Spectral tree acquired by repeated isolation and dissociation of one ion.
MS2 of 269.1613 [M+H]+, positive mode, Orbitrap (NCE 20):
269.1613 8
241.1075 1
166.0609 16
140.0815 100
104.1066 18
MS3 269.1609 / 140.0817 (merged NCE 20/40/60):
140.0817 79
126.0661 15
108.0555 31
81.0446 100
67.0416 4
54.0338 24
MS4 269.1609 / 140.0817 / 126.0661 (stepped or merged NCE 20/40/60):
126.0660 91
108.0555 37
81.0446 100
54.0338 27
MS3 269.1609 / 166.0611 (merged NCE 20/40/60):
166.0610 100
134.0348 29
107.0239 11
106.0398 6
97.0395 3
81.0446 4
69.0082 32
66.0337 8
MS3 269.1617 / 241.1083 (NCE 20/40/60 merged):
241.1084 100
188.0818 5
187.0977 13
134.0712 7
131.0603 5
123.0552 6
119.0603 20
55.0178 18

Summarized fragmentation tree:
C12H21N4O3+, minus C6H11NO2 gives C6H10N3O+, minus CH2 gives C5H8N3O+
C12H21N4O3+, minus C5H13NO gives C7H8N3O2+
What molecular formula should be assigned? C12H20N4O3
Inferred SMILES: COCc1ccnc(NC(=O)NC(CO)C(C)C)n1
